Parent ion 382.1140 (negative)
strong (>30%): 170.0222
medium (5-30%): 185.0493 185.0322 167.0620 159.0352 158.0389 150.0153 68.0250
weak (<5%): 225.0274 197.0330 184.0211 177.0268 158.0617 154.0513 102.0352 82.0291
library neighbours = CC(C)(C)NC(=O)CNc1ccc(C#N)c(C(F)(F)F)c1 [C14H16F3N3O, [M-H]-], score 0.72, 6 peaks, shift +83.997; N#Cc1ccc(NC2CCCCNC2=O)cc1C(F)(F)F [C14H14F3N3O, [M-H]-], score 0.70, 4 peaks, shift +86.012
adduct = [M+HCOO]-
neutral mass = 337.1150
formula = C15H14F3N5O
fragments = 170.0222 C8H3F3N-; 167.0620 C11H7N2-; 159.0352 C9H4FN2-; 150.0153 C8H2F2N-; 68.0250 C2H2N3-
groups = alcohol; aniline nitrogen; nitrile; benzene ring; pyrrolidine; trifluoromethyl
smiles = N#Cc1cc(N2CCC(O)(Cn3ccnn3)C2)ccc1C(F)(F)F
instrument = Bruker timsTOF Pro 2
collision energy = 60 eV
ccs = 180.9
